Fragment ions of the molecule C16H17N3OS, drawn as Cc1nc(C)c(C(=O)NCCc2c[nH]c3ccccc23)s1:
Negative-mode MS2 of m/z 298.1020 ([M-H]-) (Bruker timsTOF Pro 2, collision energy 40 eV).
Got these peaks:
70.9968 100
112.0223 43
116.0508 12
130.0656 6
